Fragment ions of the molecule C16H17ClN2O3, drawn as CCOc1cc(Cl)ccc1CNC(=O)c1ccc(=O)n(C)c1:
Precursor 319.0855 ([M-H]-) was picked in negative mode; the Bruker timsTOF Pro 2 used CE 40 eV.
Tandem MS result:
ms2 = {107.039: 10, 108.048: 7, 111.001: (6, "C6H4Cl-"), 126.996: (43, "C6H4ClO-"), 151.051: (100, "C7H7N2O2-"), 154.008: (39, "C7H5ClNO-"), 162.041: 18, 162.045: 18, 254.070: (8, "C14H10N2O3-")}
Ion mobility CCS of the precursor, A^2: 179.8
